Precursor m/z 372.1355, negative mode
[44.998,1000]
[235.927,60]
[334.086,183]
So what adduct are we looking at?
[M+HCOO]-
Formulas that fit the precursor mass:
C21H17N3O (+0.4 ppm), C10H22FN5O4S (-1.1 ppm), C11H15F2N9O (+1.6 ppm), C8H16F3N9O2 (-1.9 ppm), C16H17F4N3 (+4.4 ppm); 21 CHNOPSFCl formulas within 5 ppm
Neutral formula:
C21H17N3O
Sum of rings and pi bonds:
15
Canonical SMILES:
O=C(NCc1cnn2ccccc12)c1ccc(-c2ccccc2)cc1
Which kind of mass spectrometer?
Orbitrap ID-X
CE:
15% (normalized)
